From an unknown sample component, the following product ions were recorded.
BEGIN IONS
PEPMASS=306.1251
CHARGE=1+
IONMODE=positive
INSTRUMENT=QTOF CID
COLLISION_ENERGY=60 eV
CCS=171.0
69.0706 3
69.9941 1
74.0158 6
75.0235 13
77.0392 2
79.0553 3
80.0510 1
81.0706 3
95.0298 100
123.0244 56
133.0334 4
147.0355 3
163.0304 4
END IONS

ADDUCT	[M+H]+
FORMULA	C15H16FN3O3
SMILES	CC(NC(=O)c1noc(-c2ccc(F)cc2)n1)C1CCOC1
NAME	5-(4-fluorophenyl)-N-[1-(oxolan-3-yl)ethyl]-1,2,4-oxadiazole-3-carboxamide
